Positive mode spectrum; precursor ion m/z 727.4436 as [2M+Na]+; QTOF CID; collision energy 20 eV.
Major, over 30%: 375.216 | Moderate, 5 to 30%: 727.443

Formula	C21H28N4O
